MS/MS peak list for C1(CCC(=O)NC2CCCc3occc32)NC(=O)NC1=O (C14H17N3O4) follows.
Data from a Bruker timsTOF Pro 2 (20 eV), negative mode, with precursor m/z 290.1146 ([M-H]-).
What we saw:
above 30% of base peak | 219.114 [C12H15N2O2-], 290.116 [C14H16N3O4-]
5-30% | 99.020 [C3H3N2O2-], 111.020 [C4H3N2O2-], 127.052 [C5H7N2O2-], 247.109 [C13H15N2O3-]
below 5% | 109.040 [C5H5N2O-], 219.077 [C11H11N2O3-], 246.125 [C13H16N3O2-]
CCS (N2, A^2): 169.8
